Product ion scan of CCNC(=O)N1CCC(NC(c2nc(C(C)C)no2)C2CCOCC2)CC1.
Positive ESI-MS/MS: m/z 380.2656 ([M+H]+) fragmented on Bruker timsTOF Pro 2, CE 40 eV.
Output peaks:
154.124 (100, C9H16NO+), 84.081 (70, C5H10N+), 142.124 (50, C8H16NO+), 197.166 (32, C11H21N2O+), 223.145 (29, C12H19N2O2+), 82.065 (24, C5H8N+), 97.066 (13, C6H9O+), 99.081 (11, C6H11O+)
Collision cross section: 193.2
